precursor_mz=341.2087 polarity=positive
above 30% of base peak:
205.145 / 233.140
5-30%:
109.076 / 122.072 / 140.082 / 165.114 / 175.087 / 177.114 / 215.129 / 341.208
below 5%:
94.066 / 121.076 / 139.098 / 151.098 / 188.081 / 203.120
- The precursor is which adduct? [M+H]+
- Molecule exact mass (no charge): 340.2012
- Formulas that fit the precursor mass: C20H27F3O (+0.1 ppm), C18H24N6O (+0.8 ppm), C10H28N8O3S (+2.7 ppm), C16H29N4O2P (-4.1 ppm), C10H25FN8O4 (+9.2 ppm); 35 CHNOPSFCl formulas within 10 ppm
- Formula: C18H24N6O
- Precursor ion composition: C18H25N6O+
- What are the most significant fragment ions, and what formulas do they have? 233.140 C12H17N4O+; 205.145 C11H17N4+; 122.072 C6H8N3+
- Structural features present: amide, pyridine, piperidine, pyrimidine
- Canonical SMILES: Cc1ccc(NC(=O)C2CCCN(c3ccnc(N(C)C)n3)C2)nc1
- Identified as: 1-[2-(dimethylamino)pyrimidin-4-yl]-N-(5-methylpyridin-2-yl)piperidine-3-carboxamide
- Which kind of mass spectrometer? Bruker timsTOF Pro 2
- Collision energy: 40 eV
- Collision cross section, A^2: 180.1
